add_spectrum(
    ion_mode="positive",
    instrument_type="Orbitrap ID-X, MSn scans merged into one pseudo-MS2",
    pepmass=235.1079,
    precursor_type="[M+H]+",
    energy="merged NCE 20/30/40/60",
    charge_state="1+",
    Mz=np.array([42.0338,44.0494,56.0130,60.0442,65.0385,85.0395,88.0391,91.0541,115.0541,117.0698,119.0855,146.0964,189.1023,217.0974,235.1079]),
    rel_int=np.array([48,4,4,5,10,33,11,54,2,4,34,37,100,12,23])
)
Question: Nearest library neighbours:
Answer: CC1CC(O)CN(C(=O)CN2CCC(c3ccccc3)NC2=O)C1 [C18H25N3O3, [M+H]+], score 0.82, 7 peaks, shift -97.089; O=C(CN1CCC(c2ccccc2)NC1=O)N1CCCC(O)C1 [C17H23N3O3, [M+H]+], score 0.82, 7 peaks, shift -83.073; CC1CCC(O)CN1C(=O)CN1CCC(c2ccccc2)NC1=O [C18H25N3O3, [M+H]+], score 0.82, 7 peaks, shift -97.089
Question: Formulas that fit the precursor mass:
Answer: C12H14N2O3 (+0.8 ppm), C9H15FN2O4 (-4.1 ppm), C7H15ClN6O (+4.4 ppm); 4 CHNOPSFCl formulas within 5 ppm
Question: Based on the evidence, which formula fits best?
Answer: C12H14N2O3
Question: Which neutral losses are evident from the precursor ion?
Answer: CH2O2 (formic acid (or H2O + CO)) to 189.1023
Question: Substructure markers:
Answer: 91.0541 = benzyl/tropylium
Question: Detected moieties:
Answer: carboxylic acid; urea; benzene ring
Question: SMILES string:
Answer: O=C(O)CN1CCC(c2ccccc2)NC1=O
